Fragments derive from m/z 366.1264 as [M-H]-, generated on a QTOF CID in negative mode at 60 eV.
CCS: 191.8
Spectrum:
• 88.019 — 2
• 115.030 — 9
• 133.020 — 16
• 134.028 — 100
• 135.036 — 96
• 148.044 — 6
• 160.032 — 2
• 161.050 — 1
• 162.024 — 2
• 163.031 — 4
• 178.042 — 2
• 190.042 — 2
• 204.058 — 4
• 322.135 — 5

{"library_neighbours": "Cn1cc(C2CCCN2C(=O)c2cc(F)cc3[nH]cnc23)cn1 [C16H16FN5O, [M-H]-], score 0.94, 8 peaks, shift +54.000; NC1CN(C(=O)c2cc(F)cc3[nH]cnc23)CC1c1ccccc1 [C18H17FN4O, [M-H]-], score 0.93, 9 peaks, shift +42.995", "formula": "C20H18FN3O3", "name": "1-(6-fluoro-1H-1,3-benzodiazole-4-carbonyl)-4-phenylpiperidine-4-carboxylic acid", "smiles": "O=C(c1cc(F)cc2[nH]cnc12)N1CCC(C(=O)O)(c2ccccc2)CC1"}
